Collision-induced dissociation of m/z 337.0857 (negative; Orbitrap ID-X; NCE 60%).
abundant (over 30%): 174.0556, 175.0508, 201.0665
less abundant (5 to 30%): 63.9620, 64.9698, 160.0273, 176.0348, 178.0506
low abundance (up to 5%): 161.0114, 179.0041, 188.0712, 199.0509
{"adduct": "[M-H]-", "formula": "C15H18N2O5S", "smiles": "N(C1CCC(O)CC1)S(=O)(=O)c1ccc2c(c1)C(=O)N(C)C2=O"}
